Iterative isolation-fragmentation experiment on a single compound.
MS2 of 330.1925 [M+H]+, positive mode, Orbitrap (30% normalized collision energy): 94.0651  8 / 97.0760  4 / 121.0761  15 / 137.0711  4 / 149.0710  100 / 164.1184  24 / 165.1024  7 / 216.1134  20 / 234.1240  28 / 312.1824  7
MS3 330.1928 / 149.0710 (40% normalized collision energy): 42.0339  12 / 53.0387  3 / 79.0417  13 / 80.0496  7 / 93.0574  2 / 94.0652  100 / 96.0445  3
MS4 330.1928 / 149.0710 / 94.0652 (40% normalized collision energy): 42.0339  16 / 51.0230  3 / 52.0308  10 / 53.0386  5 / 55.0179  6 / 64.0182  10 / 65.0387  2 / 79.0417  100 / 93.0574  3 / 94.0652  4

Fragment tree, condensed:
C17H24N5O2+, minus C9H15N3O gives C8H9N2O+, minus C2HNO gives C6H8N+
Molecular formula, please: C17H23N5O2. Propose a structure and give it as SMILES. Cc1c(C2OCCC2NC(=O)c2ccnc(N(C)C)c2)cnn1C.
